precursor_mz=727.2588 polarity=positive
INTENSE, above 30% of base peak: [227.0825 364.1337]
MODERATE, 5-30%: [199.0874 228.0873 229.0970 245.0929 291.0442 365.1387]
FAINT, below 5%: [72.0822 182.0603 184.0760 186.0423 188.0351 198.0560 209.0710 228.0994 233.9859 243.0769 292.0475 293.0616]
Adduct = [2M+H]+
Neutral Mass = 363.1253
Formula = C17H21N3O4S
Fragments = 229.0970 C13H13N2O2+; 227.0825 C13H11N2O2+; 209.0710 C13H9N2O+; 199.0874 C12H11N2O+; 72.0822 C4H10N+
Smiles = C=CCNC(=O)c1cc(O)nc2ccc(S(=O)(=O)N(CC)CC)cc12
Name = 6-(diethylsulfamoyl)-2-hydroxy-N-(prop-2-en-1-yl)quinoline-4-carboxamide
Instrument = Bruker timsTOF Pro 2
Collision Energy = 60 eV
Ccs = 253.9
